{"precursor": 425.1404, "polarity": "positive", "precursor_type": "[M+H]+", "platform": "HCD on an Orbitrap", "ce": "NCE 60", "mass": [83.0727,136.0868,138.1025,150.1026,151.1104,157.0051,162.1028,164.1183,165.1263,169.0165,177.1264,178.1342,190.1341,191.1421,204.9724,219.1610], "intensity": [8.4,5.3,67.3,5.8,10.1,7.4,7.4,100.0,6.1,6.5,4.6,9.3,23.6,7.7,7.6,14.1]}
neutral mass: 424.1336
candidate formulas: C19H24F4O4S (0.0 ppm), C11H20F4N6O7 (+0.4 ppm), C19H25ClN4O3S (-1.1 ppm), C16H23ClF2N4O5 (+1.5 ppm); 118 CHNOPSFCl formulas within 5 ppm
formula: C19H25ClN4O3S
precursor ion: C19H26ClN4O3S+
fragments: 219.1610 C12H19N4+, 190.1341 C11H16N3+, 164.1183 C9H14N3+, 151.1104 C8H13N3+, 138.1025 C7H12N3+
groups: methoxy, sulfonamide, benzene ring, piperidine, aryl chloride
smiles: c1(Cl)cc(S(=O)(=O)N2CCCC(c3nnc4n3CCCCC4)C2)ccc1OC
